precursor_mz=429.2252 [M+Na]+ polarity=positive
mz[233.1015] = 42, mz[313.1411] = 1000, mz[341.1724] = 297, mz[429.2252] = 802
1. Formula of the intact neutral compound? C23H34O6
2. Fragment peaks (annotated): 341.1724 C19H26NaO4+; 313.1411 C17H22NaO4+
3. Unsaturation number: 7
4. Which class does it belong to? Lipids and lipid-like molecules > Prenol lipids > Terpene lactones
5. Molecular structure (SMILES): C=C1C(=O)OC2CC(C)=C(C(C)CCCOC(C)=O)C(OC(=O)CC(C)CC)C12
6. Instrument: Orbitrap ID-X
7. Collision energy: NCE 20%
